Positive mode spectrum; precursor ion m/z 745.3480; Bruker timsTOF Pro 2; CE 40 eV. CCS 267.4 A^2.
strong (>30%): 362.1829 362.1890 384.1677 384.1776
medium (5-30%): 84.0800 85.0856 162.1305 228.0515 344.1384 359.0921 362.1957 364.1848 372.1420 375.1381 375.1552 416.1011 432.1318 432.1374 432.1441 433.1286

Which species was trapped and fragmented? [2M+Na]+. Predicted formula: C22H23N3O2. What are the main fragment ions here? 384.1677 C22H23N3NaO2+; 344.1384 C21H18N3O2+; 84.0800 C5H10N+. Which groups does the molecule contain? amide, benzene ring, pyrrolidine, pyrimidine. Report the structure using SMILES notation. Cc1ccc(C2CCCN2C(=O)CCc2nc3ccccc3c(=O)[nH]2)cc1.
